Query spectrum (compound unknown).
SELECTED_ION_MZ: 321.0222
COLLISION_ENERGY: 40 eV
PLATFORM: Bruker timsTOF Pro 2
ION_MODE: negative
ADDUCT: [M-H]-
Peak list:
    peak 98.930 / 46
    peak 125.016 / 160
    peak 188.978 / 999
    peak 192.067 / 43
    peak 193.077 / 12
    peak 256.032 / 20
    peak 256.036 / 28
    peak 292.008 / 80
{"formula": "C13H11ClN4O2S", "smiles": "Cc1ccc(S(=O)(=O)Nc2ccc3[nH]nnc3c2)c(Cl)c1"}
